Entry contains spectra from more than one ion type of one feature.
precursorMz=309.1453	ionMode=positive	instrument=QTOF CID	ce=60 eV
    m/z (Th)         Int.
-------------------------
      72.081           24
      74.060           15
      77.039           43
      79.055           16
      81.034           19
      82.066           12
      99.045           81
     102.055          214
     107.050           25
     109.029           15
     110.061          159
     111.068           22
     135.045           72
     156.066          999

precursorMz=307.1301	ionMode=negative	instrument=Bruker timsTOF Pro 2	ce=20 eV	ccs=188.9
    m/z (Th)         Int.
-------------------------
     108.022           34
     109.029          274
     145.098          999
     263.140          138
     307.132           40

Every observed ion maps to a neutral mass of 308.1380 from 309.1453 as [M+H]+; 308.1374 from 307.1301 as [M-H]-.
Formula: C15H20N2O5
Fragments: from the [M+H]+ precursor, 156.066 C7H10NO3+, 135.045 C8H7O2+, 110.061 C6H8NO+, 102.055 C4H8NO2+, 77.039 C6H5+
Smiles: C(=O)(C1COc2ccccc2O1)N(CCN(C)C)CC(=O)O
Name: 2-[1-(2,3-dihydro-1,4-benzodioxin-2-yl)-N-[2-(dimethylamino)ethyl]formamido]acetic acid
